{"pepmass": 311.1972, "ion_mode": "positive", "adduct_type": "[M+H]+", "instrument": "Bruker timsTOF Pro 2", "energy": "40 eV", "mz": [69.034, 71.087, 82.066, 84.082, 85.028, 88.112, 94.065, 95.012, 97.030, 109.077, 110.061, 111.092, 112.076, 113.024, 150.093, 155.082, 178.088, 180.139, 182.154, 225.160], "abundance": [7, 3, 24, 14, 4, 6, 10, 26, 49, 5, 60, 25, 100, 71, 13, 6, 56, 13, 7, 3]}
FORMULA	C16H26N2O4
SMILES	CC(C)C(C)NC(=O)C1CCN(C(=O)C2(C(=O)O)CC2)CC1
